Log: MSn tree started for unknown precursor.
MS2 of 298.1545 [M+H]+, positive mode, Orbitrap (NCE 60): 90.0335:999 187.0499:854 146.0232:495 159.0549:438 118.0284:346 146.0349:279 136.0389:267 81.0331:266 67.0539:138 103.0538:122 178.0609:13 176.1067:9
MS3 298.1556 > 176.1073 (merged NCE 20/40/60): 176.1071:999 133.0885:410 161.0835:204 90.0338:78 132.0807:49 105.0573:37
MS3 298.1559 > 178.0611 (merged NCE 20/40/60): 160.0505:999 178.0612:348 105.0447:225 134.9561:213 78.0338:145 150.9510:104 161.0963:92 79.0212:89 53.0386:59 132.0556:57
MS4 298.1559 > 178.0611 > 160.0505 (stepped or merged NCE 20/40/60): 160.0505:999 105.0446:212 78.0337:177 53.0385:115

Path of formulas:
C17H20N3O2+ -(C6H6N2O)-> C11H14NO+
{"formula": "C17H19N3O2", "smiles": "Cc1nnc(-c2ccc(C(=O)N3CCC(C4CC4)C3)cc2)o1"}
